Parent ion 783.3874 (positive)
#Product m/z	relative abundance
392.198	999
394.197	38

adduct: [2M+H]+
formula: C23H25N3O3
precursor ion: C46H51N6O6+
instrument: Bruker timsTOF Pro 2
collision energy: 20 eV
ccs: 274.5
